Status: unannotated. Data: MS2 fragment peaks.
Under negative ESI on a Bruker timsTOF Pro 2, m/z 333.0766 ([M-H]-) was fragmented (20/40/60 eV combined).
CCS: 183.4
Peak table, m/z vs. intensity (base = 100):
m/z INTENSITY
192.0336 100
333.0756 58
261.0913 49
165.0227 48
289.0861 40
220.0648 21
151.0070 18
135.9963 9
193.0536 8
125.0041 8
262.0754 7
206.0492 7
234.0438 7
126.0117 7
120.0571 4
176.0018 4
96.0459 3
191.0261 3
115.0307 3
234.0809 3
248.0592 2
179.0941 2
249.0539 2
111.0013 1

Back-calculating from [M-H]-, 333.0766 + 1.0073 yields a neutral mass of 334.0839 Da.
10 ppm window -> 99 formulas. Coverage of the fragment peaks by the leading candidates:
C10H12F2N6O5 +0.5 ppm, 92%
C8H14F4N6O2S +1.1 ppm, 92%
C15H15ClN4O3 +1.8 ppm, 97%
C10H20F2N2O4S2 +1.9 ppm, 89%
C14H15N4O4P +2.3 ppm, 93%
Final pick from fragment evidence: C15H15ClN4O3, at +1.8 ppm, RDBE 10.
Breaking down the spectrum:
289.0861 C14H14ClN4O-, loss of carbon dioxide (CO2)
261.0913 C13H14ClN4-, loss of C2O3
234.0438 C11H9ClN3O-, loss of C4H5NO2
192.0336 C9H7ClN3-, loss of C6H7NO3
176.0018 C8H3ClN3-, loss of C7H11NO3
96.0459 C5H6NO-, loss of C10H8ClN3O2
Which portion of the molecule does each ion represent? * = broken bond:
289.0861 *CN(C(=O)c1nn(-c2cccc(Cl)c2)nc1C)C1CC1
192.0336 *c1nn(-c2cccc(Cl)c2)nc1C
176.0018 *c1nn(-c2cccc(Cl)c2)nc1*
With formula C15H15ClN4O3, the structure that explains the spectrum is Cc1nn(-c2cccc(Cl)c2)nc1C(=O)N(CC(=O)O)C1CC1.
Similar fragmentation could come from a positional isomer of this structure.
